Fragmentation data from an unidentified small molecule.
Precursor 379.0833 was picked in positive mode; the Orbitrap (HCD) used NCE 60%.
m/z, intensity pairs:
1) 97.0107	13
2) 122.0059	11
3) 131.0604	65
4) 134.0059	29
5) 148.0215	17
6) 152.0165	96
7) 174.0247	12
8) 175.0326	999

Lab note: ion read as [M+H]+, so M = 379.0833 - 1.0073 = 378.0760 Da.
formula_candidates=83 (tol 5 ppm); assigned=C17H13F3N4OS; error=-0.5 ppm; rdbe=12
Annotated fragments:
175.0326 C9H7N2S+, loss of C8H7F3N2O
131.0604 C8H7N2+, loss of C9H7F3N2OS
Parts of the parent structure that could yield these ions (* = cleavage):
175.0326 *Cc1nccnc1-c1ccsc1
The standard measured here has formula C17H13F3N4OS and structure O=C(NCc1nccnc1-c1ccsc1)Nc1ccc(C(F)(F)F)cc1.
